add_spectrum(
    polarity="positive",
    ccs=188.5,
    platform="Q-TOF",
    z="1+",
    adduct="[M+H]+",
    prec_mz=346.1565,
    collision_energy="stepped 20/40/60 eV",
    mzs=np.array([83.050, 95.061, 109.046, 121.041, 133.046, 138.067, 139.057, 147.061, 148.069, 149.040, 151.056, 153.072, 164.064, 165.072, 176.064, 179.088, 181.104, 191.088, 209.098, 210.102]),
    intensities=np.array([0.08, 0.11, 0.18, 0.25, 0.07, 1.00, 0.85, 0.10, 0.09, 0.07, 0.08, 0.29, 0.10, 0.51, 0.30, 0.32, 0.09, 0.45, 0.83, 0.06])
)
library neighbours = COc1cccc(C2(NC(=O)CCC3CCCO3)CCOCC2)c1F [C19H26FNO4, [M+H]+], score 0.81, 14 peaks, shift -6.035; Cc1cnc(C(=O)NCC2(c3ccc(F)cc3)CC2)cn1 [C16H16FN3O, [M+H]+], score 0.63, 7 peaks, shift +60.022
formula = C18H20FN3O3
smiles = c1cc(C(=O)NC2(c3cccc(OC)c3F)CCOCC2)nnc1C
name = N-[4-(2-fluoro-3-methoxyphenyl)oxan-4-yl]-6-methylpyridazine-3-carboxamide
